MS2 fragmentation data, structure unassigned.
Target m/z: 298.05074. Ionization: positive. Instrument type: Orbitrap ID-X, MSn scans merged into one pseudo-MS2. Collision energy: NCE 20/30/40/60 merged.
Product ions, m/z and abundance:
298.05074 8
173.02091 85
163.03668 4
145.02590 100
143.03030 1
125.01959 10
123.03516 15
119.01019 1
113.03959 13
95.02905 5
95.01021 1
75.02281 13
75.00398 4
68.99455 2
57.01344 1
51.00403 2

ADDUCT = [M+H-H2O]+
NEUTRAL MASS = 315.0541
PRECURSOR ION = C14H11F3NOS+
FRAGMENTS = 173.02091 C8H4F3O+; 145.02590 C7H4F3+; 125.01959 C7H3F2+; 75.02281 C6H3+
FORMULA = C14H12F3NO2S
RDBE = 8
GROUPS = amide; alcohol; benzene ring; thiophene; trifluoromethyl
SMILES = C(F)(F)(F)c1cccc(C(=O)NCC(O)c2cccs2)c1
